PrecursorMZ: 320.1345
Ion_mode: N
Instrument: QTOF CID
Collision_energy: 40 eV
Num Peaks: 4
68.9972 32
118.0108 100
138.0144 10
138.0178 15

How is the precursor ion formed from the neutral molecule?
[M-H]-
Elemental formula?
C12H18F3N5O2
Which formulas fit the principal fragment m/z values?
138.0178 C4H3F3NO-; 118.0108 C4H2F2NO-
Resolved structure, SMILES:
COC1CC(c2nncn2C)N(C(=O)NC(C)C(F)(F)F)C1
